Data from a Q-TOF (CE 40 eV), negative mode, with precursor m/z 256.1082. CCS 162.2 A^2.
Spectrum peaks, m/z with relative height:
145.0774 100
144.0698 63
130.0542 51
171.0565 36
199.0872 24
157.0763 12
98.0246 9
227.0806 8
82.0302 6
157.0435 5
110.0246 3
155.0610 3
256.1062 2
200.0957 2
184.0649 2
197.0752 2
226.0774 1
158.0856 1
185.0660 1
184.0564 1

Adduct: [M-H]-
Formula: C14H15N3O2
Smiles: Cc1cc2cc(NC(=O)C3CNC(=O)C3)ccc2[nH]1
